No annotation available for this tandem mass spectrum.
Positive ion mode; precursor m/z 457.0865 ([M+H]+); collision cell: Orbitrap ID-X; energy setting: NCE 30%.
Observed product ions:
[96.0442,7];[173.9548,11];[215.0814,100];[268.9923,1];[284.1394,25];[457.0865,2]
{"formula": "C21H21BrN4O3", "groups": "amide; methoxy; benzene ring; pyridine; pyrrolidine; pyrazole; aryl bromide", "smiles": "c1c(OC)cccc1-c1cc(C(=O)N2CCC(Oc3ncccc3Br)C2)n(C)n1"}
